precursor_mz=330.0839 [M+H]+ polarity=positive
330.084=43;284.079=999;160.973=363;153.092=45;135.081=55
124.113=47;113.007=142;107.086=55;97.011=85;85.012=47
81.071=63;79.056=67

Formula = C14H19NO4S2
Fragments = 284.079 C13H18NO2S2+; 160.973 C5H5O2S2+; 97.011 C5H5S+; 81.071 C6H9+; 79.056 C6H7+
Smiles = Cc1csc(S(=O)(=O)N2C(C(=O)O)CC3CCCCC32)c1
Instrument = Bruker timsTOF Pro 2
Collision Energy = stepped 20/40/60 eV
Ccs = 166.6
